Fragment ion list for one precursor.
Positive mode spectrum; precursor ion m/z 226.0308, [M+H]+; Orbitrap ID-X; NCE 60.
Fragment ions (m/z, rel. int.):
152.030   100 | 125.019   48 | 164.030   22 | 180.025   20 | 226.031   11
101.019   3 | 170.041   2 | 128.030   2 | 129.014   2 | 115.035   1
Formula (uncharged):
C10H5F2NO3
Identified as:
6,7-difluoro-4-oxo-1,4-dihydroquinoline-3-carboxylic acid
Annotated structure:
O=C(O)c1c[nH]c2cc(F)c(F)cc2c1=O
